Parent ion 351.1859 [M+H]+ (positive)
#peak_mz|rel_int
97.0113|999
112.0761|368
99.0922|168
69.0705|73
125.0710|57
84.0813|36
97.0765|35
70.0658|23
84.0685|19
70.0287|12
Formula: C17H26N4O2S
Fragments: 125.0710 C6H9N2O+, 112.0761 C6H10NO+, 99.0922 C5H11N2+, 97.0765 C5H9N2+, 97.0113 C5H5S+, 84.0813 C5H10N+, 69.0705 C5H9+
Rdbe: 7
Groups: amide, tertiary amine, urea, piperidine, piperazine, thiophene
Smiles: O=C(CN1CCN(C(=O)N2CCCCC2)CC1)NCc1cccs1
Name: 2-[4-(piperidine-1-carbonyl)piperazin-1-yl]-N-[(thiophen-2-yl)methyl]acetamide
Instrument: Bruker timsTOF Pro 2
Collision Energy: 60 eV
Ccs: 191.7
